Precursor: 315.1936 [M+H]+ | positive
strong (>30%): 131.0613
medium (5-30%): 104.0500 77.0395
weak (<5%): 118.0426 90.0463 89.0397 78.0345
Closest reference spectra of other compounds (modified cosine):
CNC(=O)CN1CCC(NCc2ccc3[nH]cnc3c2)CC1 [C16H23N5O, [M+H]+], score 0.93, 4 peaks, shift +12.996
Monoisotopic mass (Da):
314.1855
Provide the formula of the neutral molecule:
C16H22N6O
What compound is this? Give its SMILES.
CCN(CCNC(=O)Cc1ccc(-n2cnnn2)cc1)C1CC1
Which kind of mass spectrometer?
Bruker timsTOF Pro 2
Collision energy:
60 eV
Collision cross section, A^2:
182.3
